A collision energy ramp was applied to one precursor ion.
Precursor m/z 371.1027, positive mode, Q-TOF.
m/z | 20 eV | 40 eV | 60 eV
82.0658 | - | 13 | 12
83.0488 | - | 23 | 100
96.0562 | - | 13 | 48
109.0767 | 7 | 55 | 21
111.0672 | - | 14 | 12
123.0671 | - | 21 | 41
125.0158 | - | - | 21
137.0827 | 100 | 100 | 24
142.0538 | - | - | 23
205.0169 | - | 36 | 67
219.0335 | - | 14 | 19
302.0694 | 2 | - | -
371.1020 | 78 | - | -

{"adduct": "[M+H]+", "fragments": "219.0335 C11H8ClN2O+; 205.0169 C10H6ClN2O+; 137.0827 C6H9N4+; 125.0158 C7H6Cl+; 123.0671 C5H7N4+; 111.0672 C4H7N4+; 96.0562 C4H6N3+", "formula": "C17H15ClN6O2", "smiles": "Cc1cc(Cl)cc2cc(-c3noc(C4Cn5cnnc5CN4C)n3)oc12"}
